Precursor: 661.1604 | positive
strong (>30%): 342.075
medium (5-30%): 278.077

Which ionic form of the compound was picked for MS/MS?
[2M+Na]+
What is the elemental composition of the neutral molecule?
C14H16F3NO2S
IHD?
6
Instrument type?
Bruker timsTOF Pro 2
Which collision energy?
40 eV
Collision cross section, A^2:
235.5
